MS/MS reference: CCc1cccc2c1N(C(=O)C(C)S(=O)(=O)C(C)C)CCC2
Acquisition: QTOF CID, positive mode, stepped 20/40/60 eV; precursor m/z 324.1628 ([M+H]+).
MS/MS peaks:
[132.0817, 0.17][C9H10N+] [134.0974, 0.08][C9H12N+] [146.0971, 0.07][C10H12N+] [160.0767, 0.09][C10H10NO+] [160.1129, 0.28][C11H14N+] [162.1285, 0.14][C11H16N+] [173.0845, 0.09][C11H11NO+] [188.1083, 0.67][C12H14NO+] [202.1238, 0.06][C13H16NO+] [216.1394, 0.09][C14H18NO+] [217.1473, 1.00][C14H19NO+] [324.1633, 0.30][C17H26NO3S+]
